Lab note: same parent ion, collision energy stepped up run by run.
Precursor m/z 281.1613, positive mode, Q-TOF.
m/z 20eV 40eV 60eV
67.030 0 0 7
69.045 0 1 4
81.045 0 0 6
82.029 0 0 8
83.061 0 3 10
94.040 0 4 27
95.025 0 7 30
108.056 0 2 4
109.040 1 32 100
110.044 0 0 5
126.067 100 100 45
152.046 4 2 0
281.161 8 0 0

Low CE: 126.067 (C5H8N3O+) most intense. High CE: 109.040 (C5H5N2O+) most intense.
In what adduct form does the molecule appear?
[M+H]+
Annotate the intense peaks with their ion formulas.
126.067 C5H8N3O+, 109.040 C5H5N2O+, 95.025 C4H3N2O+, 94.040 C4H4N3+
Deduce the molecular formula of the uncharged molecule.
C13H20N4O3
Structure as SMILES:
COc1nccc(NC(=O)NC2CCOC(C)(C)C2)n1
